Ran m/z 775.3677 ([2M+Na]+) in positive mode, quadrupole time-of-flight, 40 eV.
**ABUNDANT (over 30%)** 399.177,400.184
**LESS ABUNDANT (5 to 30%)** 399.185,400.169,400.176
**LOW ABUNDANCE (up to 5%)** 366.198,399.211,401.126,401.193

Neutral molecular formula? C22H24N4O2
